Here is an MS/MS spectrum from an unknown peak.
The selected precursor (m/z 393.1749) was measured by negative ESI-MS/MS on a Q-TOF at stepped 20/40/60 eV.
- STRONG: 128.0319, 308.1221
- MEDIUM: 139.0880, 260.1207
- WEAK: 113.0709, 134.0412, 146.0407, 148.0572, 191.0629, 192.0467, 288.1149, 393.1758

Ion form [M-H]-; neutral M computed as 393.1749 + 1.0073 = 394.1822.
10 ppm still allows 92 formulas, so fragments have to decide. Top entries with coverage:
C12H24F2N10OS -0.4 ppm, 100%
C19H24F2N4O3 +1.3 ppm, 100%
C13H25F2N8O2P +4.0 ppm, 100%
Tied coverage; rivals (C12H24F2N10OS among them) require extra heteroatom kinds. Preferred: C19H24F2N4O3, +1.3 ppm, RDBE 9.
Main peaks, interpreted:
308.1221 C15H16F2N3O2-, loss of C4H7NO
260.1207 C14H15FN3O-, loss of C5H8FNO2
148.0572 C9H7FN-, loss of C10H16FN3O3
139.0880 C7H11N2O-, loss of C12H12F2N2O2
128.0319 C6H4F2N-, loss of C13H19N3O3
Spectrum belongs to (2S)-N2-[1-(2,6-difluorophenyl)-2-oxopyrrolidin-3-yl]-N1-(propan-2-yl)pyrrolidine-1,2-dicarboxamide (C19H24F2N4O3); structure given as CC(C)NC(=O)N1CCCC1C(=O)NC1CCN(c2c(F)cccc2F)C1=O.
